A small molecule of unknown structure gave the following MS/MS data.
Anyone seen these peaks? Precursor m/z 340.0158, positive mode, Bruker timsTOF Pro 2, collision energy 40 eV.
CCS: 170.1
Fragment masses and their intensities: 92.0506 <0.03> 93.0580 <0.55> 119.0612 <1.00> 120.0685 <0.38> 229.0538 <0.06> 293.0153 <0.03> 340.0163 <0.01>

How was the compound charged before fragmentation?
[M+H]+
Composition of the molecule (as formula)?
C13H10ClN3O4S
Best-matching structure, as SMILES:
Clc1ccc([N+](=O)[O-])c(S(=O)(=O)N2CCc3cnccc32)c1
Identity:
1-(5-chloro-2-nitrobenzenesulfonyl)-1H,2H,3H-pyrrolo[3,2-c]pyridine
